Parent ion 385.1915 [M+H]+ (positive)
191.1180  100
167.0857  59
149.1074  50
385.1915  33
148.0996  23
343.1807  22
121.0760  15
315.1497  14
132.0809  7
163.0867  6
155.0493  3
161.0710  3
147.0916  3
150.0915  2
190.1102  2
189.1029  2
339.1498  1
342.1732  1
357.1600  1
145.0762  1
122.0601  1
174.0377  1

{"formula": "C25H24N2O2", "neutral_losses": "C2H2O (ketene) to 343.1807", "smiles": "c1cc(NC(=O)Cc2ccc(-c3ccccc3)cc2)cc2c1N(C(C)=O)CCC2", "instrument": "Orbitrap ID-X", "collision_energy": "45% (normalized)"}
